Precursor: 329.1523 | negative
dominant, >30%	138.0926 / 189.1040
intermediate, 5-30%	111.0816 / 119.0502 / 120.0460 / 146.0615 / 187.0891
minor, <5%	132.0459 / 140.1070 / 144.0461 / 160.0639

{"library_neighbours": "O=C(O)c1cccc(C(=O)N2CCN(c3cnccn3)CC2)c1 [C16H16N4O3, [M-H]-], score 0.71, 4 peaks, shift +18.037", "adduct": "[M-H]-", "neutral_mass": "330.1580", "candidate_formulas": "C14H29F2O2PS (+0.6 ppm), C11H22N8O2S (+2.8 ppm), C18H22N2O4 (+4.9 ppm); 45 CHNOPSFCl formulas within 10 ppm", "formula": "C18H22N2O4", "precursor_ion": "C18H21N2O4-", "fragments": "189.1040 C11H13N2O-, 138.0926 C8H12NO-, 111.0816 C7H11O-", "groups": "carboxylic acid; amide; benzene ring; piperazine", "smiles": "O=C(O)c1cccc(C(=O)N2CCN(C(=O)C3CCCC3)CC2)c1", "instrument": "Bruker timsTOF Pro 2", "collision_energy": "40 eV", "ccs": "191.2"}
